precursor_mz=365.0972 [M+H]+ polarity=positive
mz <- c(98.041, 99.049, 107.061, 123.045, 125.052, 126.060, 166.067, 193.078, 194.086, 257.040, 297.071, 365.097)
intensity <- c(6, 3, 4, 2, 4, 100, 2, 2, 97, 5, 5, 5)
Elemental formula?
C17H17FN2O4S
How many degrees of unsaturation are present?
10
Structure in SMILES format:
Cc1ccc(O)c(S(=O)(=O)Nc2ccc(F)c(NC(=O)C3CC3)c2)c1
MS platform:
Bruker timsTOF Pro 2
Which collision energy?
stepped 20/40/60 eV
CCS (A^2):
191.7
